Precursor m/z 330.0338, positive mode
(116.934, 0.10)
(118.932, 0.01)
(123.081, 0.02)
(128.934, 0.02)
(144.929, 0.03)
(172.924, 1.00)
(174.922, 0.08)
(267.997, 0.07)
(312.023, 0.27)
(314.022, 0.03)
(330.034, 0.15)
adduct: [M+H]+
formula: C13H16BrNO4
precursor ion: C13H17BrNO4+
smiles: O=C(O)CC1CCCN(C(=O)c2occc2Br)CC1
instrument: Bruker timsTOF Pro 2
collision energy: 20/40/60 eV combined
ccs: 161.7
